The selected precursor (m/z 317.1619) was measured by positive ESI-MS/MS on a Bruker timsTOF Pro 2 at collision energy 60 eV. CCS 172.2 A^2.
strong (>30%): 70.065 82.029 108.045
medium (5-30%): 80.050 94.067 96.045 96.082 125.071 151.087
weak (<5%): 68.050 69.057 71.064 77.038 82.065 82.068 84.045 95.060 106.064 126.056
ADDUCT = [M+H]+
FORMULA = C16H20N4O3
RDBE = 9
SMILES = CC(=O)NCc1cc(OC2CCN(Cc3cocn3)C2)ccn1
